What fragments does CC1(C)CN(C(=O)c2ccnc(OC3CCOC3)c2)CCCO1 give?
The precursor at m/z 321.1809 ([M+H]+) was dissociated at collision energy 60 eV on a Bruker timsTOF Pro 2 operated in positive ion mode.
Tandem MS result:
strong (>30%): 122.0243 [C6H4NO2+] 96.0448 [C5H6NO+] 95.0369 [C5H5NO+] 94.0291 [C5H4NO+] 78.0342 [C5H4N+]
medium (5-30%): 151.0503 [C7H7N2O2+] 147.0557 [C8H7N2O+] 124.0398 [C6H6NO2+] 119.0609 [C7H7N2+] 117.0445 [C7H5N2+] 109.0528 [C6H7NO+] 98.0963 [C6H12N+] 92.0499 [C6H6N+] 84.0811 [C5H10N+] 71.0498 [C4H7O+] 66.0346 [C4H4N+]
Collision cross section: 180.9
